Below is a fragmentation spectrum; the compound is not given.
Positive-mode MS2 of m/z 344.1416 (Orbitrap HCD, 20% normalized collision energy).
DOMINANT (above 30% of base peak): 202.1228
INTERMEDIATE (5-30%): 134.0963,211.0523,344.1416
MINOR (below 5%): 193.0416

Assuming [M+H]+, what neutral mass results? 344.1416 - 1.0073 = 343.1343 Da.
Formula: C20H22ClNO2, +1.2 ppm, RDBE 10 (one of 29 candidates at 5 ppm).
Main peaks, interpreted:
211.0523 C11H12ClO2+, loss of C9H11N
202.1228 C13H16NO+, loss of C7H7ClO
134.0963 C9H12N+, loss of C11H11ClO2
These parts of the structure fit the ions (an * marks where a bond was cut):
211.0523 *C(=O)CCCOc1ccc(Cl)cc1C
202.1228 *CCCC(=O)N1CCCc2ccccc21
134.0963 *N1CCCc2ccccc21
The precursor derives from 4-(4-Chloro-2-methyl-phenoxy)-1-(3,4-dihydro-2H-quinolin-1-yl)-butan-1-one (C20H22ClNO2), SMILES Cc1cc(Cl)ccc1OCCCC(=O)N1CCCc2ccccc21.
